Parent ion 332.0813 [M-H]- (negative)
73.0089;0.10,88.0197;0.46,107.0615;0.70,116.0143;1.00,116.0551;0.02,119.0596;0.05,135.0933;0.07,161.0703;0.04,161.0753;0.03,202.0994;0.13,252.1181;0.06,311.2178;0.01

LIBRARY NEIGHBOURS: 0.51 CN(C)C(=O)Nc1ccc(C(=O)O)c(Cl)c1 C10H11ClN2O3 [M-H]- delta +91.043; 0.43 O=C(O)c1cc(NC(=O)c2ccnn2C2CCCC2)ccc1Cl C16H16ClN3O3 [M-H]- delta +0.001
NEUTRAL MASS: 333.0880
CANDIDATE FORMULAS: C13H19NO7S (+1.1 ppm), C16H16ClN3O3 (+1.7 ppm), C9H21ClFN5OS2 (+7.7 ppm), C10H21Cl2N3O5 (+8.3 ppm); 75 CHNOPSFCl formulas within 10 ppm
FORMULA: C16H16ClN3O3
FRAGMENTS: 116.0143 C7H2NO-, 88.0197 C6H2N-, 73.0089 C6H-
RDBE: 10
GROUPS: carboxylic acid; amide; benzene ring; pyrimidine; aryl chloride
SMILES: c1(Cl)ccc(NC(=O)c2cnc(C)nc2C(C)C)cc1C(=O)O
INSTRUMENT: Bruker timsTOF Pro 2
COLLISION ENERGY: 60 eV
CCS: 181.2
